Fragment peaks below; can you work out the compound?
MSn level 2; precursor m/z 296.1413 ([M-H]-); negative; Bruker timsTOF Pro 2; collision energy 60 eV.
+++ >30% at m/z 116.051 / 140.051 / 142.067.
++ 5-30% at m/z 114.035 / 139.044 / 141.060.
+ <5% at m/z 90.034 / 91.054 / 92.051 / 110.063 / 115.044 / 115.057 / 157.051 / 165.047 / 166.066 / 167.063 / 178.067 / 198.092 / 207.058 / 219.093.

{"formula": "C17H19N3O2", "smiles": "CC1NC(=O)CCC1NC(=O)c1ccc(C2(C#N)CC2)cc1"}
